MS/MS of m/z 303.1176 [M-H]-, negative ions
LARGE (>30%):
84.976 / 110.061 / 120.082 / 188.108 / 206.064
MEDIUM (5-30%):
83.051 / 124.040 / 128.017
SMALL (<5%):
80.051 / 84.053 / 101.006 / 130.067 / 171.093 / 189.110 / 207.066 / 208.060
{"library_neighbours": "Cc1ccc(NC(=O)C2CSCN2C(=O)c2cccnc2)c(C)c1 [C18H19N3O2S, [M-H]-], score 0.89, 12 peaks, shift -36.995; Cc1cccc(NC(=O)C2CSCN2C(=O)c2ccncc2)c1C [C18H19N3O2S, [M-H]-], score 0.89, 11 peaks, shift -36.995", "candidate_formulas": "C16H20N2O2S (+1.1 ppm), C8H16F4N6O2 (-7.3 ppm), C12H16N8S (+9.9 ppm); 42 CHNOPSFCl formulas within 10 ppm", "formula": "C16H20N2O2S", "fragments": "206.064 C11H12NOS-; 188.108 C12H14NO-; 128.017 C5H6NOS-; 124.040 C6H6NO2-; 120.082 C8H10N-; 110.061 C6H8NO-; 84.976 C3HOS-; 83.051 C5H7O-", "smiles": "Cc1cc(C)ccc1NC(=O)C1CSCN1C(=O)C1CC1", "name": "3-cyclopropanecarbonyl-N-(2,4-dimethylphenyl)-1,3-thiazolidine-4-carboxamide", "instrument": "Bruker timsTOF Pro 2", "collision_energy": "40 eV", "ccs": "175.0"}
